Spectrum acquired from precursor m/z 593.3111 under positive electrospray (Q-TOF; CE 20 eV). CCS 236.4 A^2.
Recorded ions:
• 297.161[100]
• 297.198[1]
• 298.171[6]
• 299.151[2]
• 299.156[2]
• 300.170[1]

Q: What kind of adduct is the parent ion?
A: [2M+H]+
Q: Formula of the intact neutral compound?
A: C18H20N2O2
